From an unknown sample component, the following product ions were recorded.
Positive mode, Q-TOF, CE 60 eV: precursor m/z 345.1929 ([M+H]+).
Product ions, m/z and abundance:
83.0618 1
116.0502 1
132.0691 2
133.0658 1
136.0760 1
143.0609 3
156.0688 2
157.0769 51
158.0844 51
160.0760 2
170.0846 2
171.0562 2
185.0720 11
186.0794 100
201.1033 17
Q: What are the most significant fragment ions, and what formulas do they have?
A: 201.1033 C12H13N2O+; 186.0794 C11H10N2O+; 185.0720 C11H9N2O+; 158.0844 C10H10N2+; 157.0769 C10H9N2+
Q: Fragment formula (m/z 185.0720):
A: C11H9N2O+
Q: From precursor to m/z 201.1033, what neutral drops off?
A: C6H12N2O2
Q: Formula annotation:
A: C18H24N4O3
Q: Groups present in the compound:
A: methoxy, urea, benzene ring, imidazole
Q: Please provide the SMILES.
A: C(NC(=O)NC(c1cccc(OC)c1)c1nccn1C)C1CCCO1
